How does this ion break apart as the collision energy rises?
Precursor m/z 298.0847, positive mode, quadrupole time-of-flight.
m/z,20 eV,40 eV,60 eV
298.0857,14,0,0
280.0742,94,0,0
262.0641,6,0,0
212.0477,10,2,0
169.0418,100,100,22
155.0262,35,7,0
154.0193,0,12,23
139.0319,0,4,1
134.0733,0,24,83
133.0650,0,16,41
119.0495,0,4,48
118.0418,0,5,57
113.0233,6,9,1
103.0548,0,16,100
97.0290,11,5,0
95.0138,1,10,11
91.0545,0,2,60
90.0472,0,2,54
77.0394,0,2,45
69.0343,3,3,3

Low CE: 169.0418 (C9H10ClO+) most intense. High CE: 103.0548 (C8H7+) most intense.
- State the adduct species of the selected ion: [M+H]+
- Give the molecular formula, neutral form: C14H16ClNO4
- Structure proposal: COc1ccc(CCNC(=O)C2(C(=O)O)CC2)c(Cl)c1
